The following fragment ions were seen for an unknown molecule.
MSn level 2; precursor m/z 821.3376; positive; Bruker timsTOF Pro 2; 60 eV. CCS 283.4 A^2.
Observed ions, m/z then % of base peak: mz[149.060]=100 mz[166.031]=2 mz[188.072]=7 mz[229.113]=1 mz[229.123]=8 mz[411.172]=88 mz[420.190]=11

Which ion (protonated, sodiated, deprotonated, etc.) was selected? [2M+H]+. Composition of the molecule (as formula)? C23H23FN2O4. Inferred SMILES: c12cc3c(cc1OCCO2)CN(C(=O)c1cc(C(N)=O)ccc1F)CC31CCCC1.
